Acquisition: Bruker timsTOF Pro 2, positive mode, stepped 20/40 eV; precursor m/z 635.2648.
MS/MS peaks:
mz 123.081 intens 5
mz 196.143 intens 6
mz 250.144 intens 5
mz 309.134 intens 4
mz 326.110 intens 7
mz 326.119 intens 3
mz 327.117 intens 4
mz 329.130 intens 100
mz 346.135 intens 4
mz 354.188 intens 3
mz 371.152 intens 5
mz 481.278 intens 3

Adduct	[2M+Na]+
Neutral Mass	306.1380
Formula	C16H19FN2O3
Groups	amide; phenol; benzene ring; aryl fluoride
Smiles	C(CC(=O)Nc1ccc(O)cc1F)c1ncc(C(C)(C)C)o1
Name	3-(5-tert-butyl-1,3-oxazol-2-yl)-N-(2-fluoro-4-hydroxyphenyl)propanamide
